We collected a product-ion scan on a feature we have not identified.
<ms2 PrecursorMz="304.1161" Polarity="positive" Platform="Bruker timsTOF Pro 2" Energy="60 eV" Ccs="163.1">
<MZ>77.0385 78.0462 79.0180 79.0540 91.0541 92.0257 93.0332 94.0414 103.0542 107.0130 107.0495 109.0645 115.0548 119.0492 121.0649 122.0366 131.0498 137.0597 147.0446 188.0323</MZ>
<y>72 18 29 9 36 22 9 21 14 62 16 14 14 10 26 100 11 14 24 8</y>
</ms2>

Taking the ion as [M+H]+, the neutral mass is 304.1161 - 1.0073 = 303.1088 Da.
Of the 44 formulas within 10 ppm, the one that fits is C14H16F3NO3 (+2.0 ppm, RDBE 6).
Major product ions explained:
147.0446 C9H7O2+, loss of C5H10F3NO
122.0366 C7H6O2+, loss of C7H11F3NO
121.0649 C8H9O+, loss of C6H8F3NO2
92.0257 C6H4O+, loss of C8H13F3NO2
91.0541 C7H7+, loss of C7H10F3NO3
79.0180 C5H3O+, loss of C9H14F3NO2
77.0385 C6H5+, loss of C8H12F3NO3; phenyl
Annotation: C=CCN(CC(F)(F)F)C(=O)c1cc(OC)cc(OC)c1, C14H16F3NO3
